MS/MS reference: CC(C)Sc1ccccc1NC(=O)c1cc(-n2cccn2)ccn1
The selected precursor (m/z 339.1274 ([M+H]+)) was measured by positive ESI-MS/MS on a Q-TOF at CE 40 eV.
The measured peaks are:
279.0706/64 "C15H11N4S+"
252.0610/7
251.0640/6 "C15H11N2S+"
212.0409/4 "C12H8N2S+"
211.0335/2 "C12H7N2S+"
162.0671/6
144.0565/100 "C8H6N3+"
117.0475/2
76.0192/3 "C5H2N+"
